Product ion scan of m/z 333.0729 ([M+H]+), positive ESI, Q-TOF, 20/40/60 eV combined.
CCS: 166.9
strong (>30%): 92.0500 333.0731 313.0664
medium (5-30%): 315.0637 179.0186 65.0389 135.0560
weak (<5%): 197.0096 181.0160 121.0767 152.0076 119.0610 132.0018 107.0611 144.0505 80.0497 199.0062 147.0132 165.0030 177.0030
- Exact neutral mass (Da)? 332.0652
- Precursor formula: C13H13ClF3N4O+
- Which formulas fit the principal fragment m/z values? 313.0664 C13H12ClF2N4O+, 179.0186 C6H6ClF2N2+, 92.0500 C6H6N+
- Deduce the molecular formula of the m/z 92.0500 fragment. C6H6N+
- Precursor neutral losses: FH (hydrogen fluoride) to 313.0664
- Give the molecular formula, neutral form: C13H12ClF3N4O
- Unsaturation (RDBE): 8
- Substructures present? amide, pyridine, pyrazole, trifluoromethyl, aryl chloride
- Which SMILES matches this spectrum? Cc1c(Cl)c(C(F)(F)F)nn1CC(=O)NCc1cccnc1
